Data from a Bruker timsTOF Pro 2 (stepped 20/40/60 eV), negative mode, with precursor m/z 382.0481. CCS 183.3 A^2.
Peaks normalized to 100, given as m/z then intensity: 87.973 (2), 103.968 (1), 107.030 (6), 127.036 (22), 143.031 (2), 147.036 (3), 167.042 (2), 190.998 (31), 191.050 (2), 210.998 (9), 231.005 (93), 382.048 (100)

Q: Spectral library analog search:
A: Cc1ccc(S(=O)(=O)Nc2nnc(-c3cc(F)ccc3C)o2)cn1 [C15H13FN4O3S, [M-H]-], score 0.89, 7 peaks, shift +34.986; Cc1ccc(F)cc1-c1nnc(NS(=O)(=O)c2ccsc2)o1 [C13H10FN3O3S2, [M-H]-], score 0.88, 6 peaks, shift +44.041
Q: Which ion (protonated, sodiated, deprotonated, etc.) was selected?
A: [M-H]-
Q: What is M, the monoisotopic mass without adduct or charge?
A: 383.0551
Q: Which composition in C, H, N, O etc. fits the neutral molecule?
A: C16H12F3N3O3S
Q: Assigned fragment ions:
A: 190.998 C7H5F2O2S-; 107.030 C7H4F-
Q: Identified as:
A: 3-(difluoromethyl)-N-[5-(5-fluoro-2-methylphenyl)-1,3,4-oxadiazol-2-yl]benzene-1-sulfonamide
Q: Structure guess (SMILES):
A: FC(F)c1cccc(S(=O)(=O)Nc2nnc(-c3cc(F)ccc3C)o2)c1
